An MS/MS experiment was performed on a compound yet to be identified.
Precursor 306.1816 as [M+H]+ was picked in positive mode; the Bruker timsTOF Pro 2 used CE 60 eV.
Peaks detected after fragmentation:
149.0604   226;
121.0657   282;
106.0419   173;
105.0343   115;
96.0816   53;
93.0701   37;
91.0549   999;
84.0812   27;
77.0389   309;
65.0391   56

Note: [M+H]+ assumed; M = 306.1816 - 1.0073 = 305.1743 Da.
Only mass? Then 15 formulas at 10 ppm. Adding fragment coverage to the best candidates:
C9H23N9OS -1.0 ppm, 95%
C16H23N3O3 +1.3 ppm, 100%
C14H25F2N3S +2.0 ppm, 90%
C13H24FN3O4 -2.5 ppm, 86%
C9H20FN9O2 +6.3 ppm, 90%
The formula C16H23N3O3 best accounts for the observed fragments, at +1.3 ppm and RDBE 7.
My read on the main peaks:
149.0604 C9H9O2+, loss of C7H15N3O
121.0657 C8H9O+, loss of C8H15N3O2
105.0343 C7H5O+, loss of C9H19N3O2; benzoyl
96.0816 C6H10N+, loss of C10H14N2O3
91.0549 C7H7+, loss of C9H17N3O3
77.0389 C6H5+, loss of C10H19N3O3; phenyl
65.0391 C5H5+, loss of C11H19N3O3
Substructure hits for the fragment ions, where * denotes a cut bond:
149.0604 *C(=O)c1ccc(C)c(OC)c1
121.0657 *c1ccc(C)c(OC)c1
96.0816 *CN1CCC(*)CC1
91.0549 *c1ccc(C)c(*)c1
Final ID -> COc1cc(C(=O)NC2CCN(CC(N)=O)CC2)ccc1C | C16H23N3O3
